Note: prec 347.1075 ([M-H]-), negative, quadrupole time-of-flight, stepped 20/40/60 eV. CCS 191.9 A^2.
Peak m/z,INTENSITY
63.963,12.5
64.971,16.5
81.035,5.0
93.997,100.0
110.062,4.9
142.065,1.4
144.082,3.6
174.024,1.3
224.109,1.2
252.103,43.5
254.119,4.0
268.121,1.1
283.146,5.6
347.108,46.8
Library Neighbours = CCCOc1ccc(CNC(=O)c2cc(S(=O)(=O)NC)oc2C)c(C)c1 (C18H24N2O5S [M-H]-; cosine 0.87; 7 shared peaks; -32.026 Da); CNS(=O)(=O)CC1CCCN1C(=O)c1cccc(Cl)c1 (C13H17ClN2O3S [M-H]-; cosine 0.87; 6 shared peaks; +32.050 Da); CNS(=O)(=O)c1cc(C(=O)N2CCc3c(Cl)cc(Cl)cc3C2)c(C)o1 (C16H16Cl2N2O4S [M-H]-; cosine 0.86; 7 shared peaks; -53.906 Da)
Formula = C17H20N2O4S
Rdbe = 9
Smiles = CNS(=O)(=O)c1cc(C(=O)NCC2(c3ccccc3)CC2)c(C)o1
